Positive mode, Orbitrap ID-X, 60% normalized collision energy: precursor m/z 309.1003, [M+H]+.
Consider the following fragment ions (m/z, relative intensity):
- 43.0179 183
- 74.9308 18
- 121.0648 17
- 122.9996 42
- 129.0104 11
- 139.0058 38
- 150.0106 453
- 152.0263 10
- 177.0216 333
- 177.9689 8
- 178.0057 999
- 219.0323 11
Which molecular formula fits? C15H17ClN2O3
What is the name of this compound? 3-(2-chlorophenyl)-N-(1-methoxypropan-2-yl)-5-methyl-1,2-oxazole-4-carboxamide
Suggested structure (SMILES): COCC(C)NC(=O)c1c(-c2ccccc2Cl)noc1C
